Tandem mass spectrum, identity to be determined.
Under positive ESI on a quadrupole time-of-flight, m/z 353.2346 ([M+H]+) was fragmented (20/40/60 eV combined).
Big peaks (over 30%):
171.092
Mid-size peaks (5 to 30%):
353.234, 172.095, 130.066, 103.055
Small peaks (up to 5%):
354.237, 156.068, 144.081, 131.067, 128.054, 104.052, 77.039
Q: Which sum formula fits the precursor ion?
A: C21H29N4O+
Q: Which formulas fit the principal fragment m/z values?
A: 171.092 C11H11N2+; 77.039 C6H5+
Q: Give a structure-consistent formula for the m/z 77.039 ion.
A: C6H5+
Q: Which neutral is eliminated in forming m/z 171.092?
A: C10H18N2O
Q: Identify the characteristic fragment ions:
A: 77.039 = phenyl
Q: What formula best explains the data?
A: C21H28N4O
Q: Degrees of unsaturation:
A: 10
Q: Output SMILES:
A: Cc1nn(-c2ccccc2)cc1CN1CCCC(C(=O)NCC2CC2)C1
